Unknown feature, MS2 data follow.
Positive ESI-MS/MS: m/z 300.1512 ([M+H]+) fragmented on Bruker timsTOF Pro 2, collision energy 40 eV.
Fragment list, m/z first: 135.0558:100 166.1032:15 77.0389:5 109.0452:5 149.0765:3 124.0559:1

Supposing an [M+H]+ ion, M works out to 300.1512 - 1.0073 = 299.1439 Da.
For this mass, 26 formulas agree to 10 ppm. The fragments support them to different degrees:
C17H18FN3O +1.8 ppm, 100%
C14H19F2N3O2 -2.0 ppm, 100%
C12H21N5O2S +7.8 ppm, 94%
C14H22FN3OS -9.5 ppm, 100%
Tie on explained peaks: C17H18FN3O vs C14H19F2N3O2. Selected C17H18FN3O at +1.8 ppm, RDBE 10.
The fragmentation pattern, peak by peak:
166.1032 C10H13FN+, loss of C7H6N2O
149.0765 C10H10F+, loss of C7H9N3O
135.0558 C7H7N2O+, loss of C10H12FN
109.0452 C7H6F+, loss of C10H13N3O; fluorobenzyl
77.0389 C6H5+, loss of C11H14FN3O; phenyl
Substructure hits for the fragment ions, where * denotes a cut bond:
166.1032 *NC1(Cc2ccc(F)cc2)CC1
149.0765 *C1(Cc2ccc(F)cc2)CC1
135.0558 *C(=O)c1n[nH]c2c1CCC2
109.0452 *Cc1ccc(F)cc1
Identification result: N-{1-[(4-fluorophenyl)methyl]cyclopropyl}-1H,4H,5H,6H-cyclopenta[c]pyrazole-3-carboxamide (C17H18FN3O) with SMILES O=C(NC1(Cc2ccc(F)cc2)CC1)c1n[nH]c2c1CCC2.
